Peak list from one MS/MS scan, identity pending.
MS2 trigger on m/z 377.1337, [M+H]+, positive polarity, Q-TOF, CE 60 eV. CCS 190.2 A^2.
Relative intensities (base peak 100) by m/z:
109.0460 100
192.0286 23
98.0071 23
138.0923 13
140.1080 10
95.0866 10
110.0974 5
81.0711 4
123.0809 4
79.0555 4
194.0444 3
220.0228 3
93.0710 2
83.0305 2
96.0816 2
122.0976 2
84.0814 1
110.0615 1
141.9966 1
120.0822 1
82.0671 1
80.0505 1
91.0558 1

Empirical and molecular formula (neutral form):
C19H21FN2O3S
Enter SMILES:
O=C(O)CCC1CCCCN1C(=O)c1cnc(Cc2ccc(F)cc2)s1
